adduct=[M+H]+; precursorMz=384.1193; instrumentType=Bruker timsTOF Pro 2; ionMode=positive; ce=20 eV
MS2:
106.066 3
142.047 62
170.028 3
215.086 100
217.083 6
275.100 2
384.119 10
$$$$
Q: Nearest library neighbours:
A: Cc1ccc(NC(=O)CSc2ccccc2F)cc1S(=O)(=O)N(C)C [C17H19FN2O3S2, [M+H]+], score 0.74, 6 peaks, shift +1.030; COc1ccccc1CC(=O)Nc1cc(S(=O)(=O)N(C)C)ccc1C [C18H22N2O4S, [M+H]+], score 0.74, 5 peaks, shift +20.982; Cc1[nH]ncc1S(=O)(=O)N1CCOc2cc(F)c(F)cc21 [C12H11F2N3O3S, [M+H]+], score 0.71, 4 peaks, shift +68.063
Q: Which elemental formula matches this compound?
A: C17H19F2N3O3S
Q: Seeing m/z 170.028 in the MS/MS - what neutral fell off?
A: C10H12F2N2O
Q: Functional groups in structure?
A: amide; aniline nitrogen; sulfonamide; benzene ring; aryl fluoride
Q: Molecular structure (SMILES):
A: Cc1ccc(NC(=O)CNc2cc(F)cc(F)c2)cc1S(=O)(=O)N(C)C
